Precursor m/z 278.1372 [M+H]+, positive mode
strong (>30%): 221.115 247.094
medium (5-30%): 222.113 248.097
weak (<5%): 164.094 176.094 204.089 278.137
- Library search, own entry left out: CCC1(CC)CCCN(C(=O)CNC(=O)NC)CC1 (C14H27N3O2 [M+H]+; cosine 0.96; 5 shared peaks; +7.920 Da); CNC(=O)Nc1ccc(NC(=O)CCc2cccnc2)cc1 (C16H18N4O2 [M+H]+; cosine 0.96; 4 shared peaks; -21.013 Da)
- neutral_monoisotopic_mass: 277.1287
- Top-ranked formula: C11H15N7O2
- Proposed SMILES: CNC(=O)NC(=O)Cn1cnc2c(N(C)C)ncnc21
- Instrument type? Bruker timsTOF Pro 2
- Energy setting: 20 eV
